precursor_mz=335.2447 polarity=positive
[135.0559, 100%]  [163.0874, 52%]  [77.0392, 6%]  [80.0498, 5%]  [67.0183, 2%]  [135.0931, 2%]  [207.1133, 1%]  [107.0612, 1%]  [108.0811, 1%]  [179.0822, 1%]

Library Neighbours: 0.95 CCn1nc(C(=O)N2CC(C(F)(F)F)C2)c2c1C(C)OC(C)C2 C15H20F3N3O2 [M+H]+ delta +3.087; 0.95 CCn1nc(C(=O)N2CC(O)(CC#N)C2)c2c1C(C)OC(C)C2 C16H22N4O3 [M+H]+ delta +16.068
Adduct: [M+H]+
Formula: C18H30N4O2
Precursor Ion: C18H31N4O2+
Rdbe: 6
Smiles: CCn1nc2c(c1C(=O)N1CCC(N(C)C)CC1)CC(C)OC2C
Instrument: Bruker timsTOF Pro 2
Collision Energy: 60 eV
Ccs: 185.5
